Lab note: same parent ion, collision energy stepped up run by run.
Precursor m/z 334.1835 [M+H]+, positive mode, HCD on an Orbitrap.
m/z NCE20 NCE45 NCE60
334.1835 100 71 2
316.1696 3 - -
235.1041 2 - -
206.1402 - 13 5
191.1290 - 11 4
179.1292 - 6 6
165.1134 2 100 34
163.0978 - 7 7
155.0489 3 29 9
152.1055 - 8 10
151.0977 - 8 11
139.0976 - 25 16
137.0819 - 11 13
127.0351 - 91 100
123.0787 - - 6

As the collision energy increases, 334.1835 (C17H22F2N5+) gives way to 127.0351 (C7H5F2+) as the dominant ion.
Q: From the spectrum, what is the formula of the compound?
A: C17H21F2N5
Q: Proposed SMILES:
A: CCNc1nccc(N2CCN(Cc3ccc(F)cc3F)CC2)n1
